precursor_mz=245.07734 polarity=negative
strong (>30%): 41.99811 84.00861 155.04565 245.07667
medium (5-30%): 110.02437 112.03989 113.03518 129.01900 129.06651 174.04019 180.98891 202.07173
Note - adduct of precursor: [M-H]-. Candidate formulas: C11H19O2PS (+1.1 ppm), C10H12F6 (+1.2 ppm), C7H16F2N2O3S (-1.4 ppm), C9H14N2O6 (-2.3 ppm), C10H15FN2O2S (+3.2 ppm); 11 CHNOPSFCl formulas within 5 ppm. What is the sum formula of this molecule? C9H14N2O6. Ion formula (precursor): C9H13N2O6-. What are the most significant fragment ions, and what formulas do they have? 174.04019 C6H8NO5-; 155.04565 C6H7N2O3-; 129.06651 C5H9N2O2-; 113.03518 C4H5N2O2-; 112.03989 C5H6NO2-; 110.02437 C5H4NO2-; 84.00861 C3H2NO2-; 41.99811 CNO-. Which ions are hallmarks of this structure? 41.99811 = cyanate. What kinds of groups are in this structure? imide, alcohol, urea. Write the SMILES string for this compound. O=C1CCN(C2OC(CO)C(O)C2O)C(=O)N1. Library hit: 5,6-Dihydrouridine. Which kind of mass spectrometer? Orbitrap ID-X. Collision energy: NCE 15%.
